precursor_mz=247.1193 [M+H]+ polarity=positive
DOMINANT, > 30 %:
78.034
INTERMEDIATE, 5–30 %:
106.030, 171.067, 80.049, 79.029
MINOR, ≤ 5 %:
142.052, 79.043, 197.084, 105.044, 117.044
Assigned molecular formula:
C12H14N4O2
Which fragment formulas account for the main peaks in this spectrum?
171.067 C9H7N4+, 106.030 C6H4NO+, 80.049 C5H6N+, 79.029 C4H3N2+, 78.034 C5H4N+
Key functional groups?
amide, methoxy, pyridine, pyrazole
Please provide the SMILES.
COCCn1ccc(NC(=O)c2cccnc2)n1
Record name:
N-[1-(2-methoxyethyl)-1H-pyrazol-3-yl]pyridine-3-carboxamide
MS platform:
Bruker timsTOF Pro 2
Which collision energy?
60 eV
CCS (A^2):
154.6
